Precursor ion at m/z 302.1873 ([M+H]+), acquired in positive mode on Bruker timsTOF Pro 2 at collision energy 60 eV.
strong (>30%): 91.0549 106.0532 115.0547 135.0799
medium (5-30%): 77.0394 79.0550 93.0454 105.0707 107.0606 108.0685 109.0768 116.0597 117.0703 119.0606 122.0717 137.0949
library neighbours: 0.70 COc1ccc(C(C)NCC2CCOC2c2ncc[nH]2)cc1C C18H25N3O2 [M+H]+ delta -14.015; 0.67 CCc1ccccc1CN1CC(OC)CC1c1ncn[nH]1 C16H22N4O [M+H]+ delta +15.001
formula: C17H23N3O2
precursor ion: C17H24N3O2+
fragments: 135.0799 C9H11O+, 117.0703 C9H9+, 115.0547 C9H7+, 107.0606 C6H7N2+, 106.0532 C6H6N2+, 91.0549 C7H7+, 79.0550 C6H7+, 77.0394 C6H5+
name: 2-(ethoxymethyl)-4-methyl-6-[2-(5-methylfuran-2-yl)pyrrolidin-1-yl]pyrimidine
smiles: o1c(C)ccc1C1CCCN1c1cc(C)nc(COCC)n1
